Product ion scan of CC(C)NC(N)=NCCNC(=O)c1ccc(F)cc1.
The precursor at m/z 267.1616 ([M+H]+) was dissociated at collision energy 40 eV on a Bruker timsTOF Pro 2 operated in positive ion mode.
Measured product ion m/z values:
<mz_array>95.0301 123.0247 166.0666</mz_array>
<intensity_array>13.2 100.0 65.5</intensity_array>
<label>"C6H4F+" "C7H4FO+" "C9H9FNO+"</label>
Collision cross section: 166.1
